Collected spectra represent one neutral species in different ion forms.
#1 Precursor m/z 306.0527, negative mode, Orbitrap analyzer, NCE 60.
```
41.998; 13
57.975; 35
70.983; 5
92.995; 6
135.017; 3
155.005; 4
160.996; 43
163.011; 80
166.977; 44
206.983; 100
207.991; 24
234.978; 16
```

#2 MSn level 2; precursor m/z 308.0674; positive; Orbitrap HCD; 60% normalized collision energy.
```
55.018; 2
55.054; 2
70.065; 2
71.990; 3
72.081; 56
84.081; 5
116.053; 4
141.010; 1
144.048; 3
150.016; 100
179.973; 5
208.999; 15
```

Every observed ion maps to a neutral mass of 307.0600 from 306.0527 as [M-H]-; 307.0601 from 308.0674 as [M+H]+.
FORMULA: C11H12F3N3O2S
FRAGMENTS: from the [M+H]+ precursor, 208.999 C6H4F3N2OS+; 179.973 C5HF3NOS+; 116.053 C5H10NS+; 84.081 C5H10N+; 72.081 C4H10N+
SMILES: O=C(CSc1nc(=O)cc(C(F)(F)F)[nH]1)N1CCCC1
